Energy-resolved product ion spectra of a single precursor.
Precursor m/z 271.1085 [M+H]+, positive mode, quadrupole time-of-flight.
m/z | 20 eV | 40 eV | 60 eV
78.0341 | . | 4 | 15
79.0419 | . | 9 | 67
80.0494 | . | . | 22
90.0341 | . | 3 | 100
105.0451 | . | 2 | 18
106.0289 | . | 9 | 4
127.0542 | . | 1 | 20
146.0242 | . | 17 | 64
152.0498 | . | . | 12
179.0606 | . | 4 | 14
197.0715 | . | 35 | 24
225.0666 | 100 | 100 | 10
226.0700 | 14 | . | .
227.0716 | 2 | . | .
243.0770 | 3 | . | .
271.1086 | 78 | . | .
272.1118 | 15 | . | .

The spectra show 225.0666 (C13H9N2O2+) as the strongest signal at low energy, with 90.0341 (C6H4N+) taking its place at high energy.
Formula: C15H14N2O3
Smiles: CCOC(=O)c1ccccc1NC(=O)c1ccncc1
Name: ethyl 2-(pyridine-4-amido)benzoate
